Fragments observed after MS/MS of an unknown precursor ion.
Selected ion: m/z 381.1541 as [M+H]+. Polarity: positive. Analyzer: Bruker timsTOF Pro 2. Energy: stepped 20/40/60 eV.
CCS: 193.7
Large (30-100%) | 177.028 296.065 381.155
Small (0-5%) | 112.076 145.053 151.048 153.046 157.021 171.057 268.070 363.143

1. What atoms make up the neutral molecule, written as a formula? C18H19F3N4O2
2. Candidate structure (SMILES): n1(CC(F)(F)F)cc(C(=O)Nc2cccc(C(=O)N3CCCCC3)c2)cn1
